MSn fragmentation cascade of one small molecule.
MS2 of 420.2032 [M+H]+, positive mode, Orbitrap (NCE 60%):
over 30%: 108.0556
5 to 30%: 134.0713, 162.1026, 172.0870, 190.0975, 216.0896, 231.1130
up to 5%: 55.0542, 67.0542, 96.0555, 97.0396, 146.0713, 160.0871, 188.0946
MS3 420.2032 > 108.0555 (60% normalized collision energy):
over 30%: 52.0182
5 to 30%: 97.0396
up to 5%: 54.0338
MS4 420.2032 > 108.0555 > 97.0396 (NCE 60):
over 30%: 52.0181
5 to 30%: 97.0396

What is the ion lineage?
C23H26N5O3+ -(C18H20N2O3)-> C5H6N3+
Formula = C23H25N5O3
Smiles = COc1cc(OC)cc(-c2cccc(NC(=O)C3CCN(c4cnccn4)CC3)n2)c1
